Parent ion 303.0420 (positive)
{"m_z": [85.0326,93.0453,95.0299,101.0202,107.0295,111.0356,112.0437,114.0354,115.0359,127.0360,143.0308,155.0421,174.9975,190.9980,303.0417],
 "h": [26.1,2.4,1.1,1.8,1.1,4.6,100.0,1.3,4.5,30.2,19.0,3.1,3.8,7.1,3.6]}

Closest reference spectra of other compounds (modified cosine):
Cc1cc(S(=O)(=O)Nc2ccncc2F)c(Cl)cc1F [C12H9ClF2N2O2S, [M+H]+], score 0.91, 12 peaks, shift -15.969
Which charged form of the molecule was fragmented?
[M+H]+
Exact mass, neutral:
302.0337
Formula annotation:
C12H9F3N2O2S
Which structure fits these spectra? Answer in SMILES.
Cc1cc(S(=O)(=O)Nc2ccncc2F)c(F)cc1F
Instrument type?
Bruker timsTOF Pro 2
Collision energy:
40 eV
Collision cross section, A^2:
163.2
